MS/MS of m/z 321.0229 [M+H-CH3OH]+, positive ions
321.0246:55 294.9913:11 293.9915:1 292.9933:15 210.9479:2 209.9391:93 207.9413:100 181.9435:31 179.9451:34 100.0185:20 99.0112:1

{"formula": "C15H17BrN2O3", "fragments": "207.9413 C8H3BrNO+; 179.9451 C7H3BrN+; 100.0185 C7H2N+", "groups": "amide; methoxy; nitrile; benzene ring; morpholine; aryl bromide", "smiles": "COCCC1COCCN1C(=O)c1cccc(C#N)c1Br", "instrument": "Bruker timsTOF Pro 2", "collision_energy": "20/40/60 eV combined", "ccs": "159.1"}
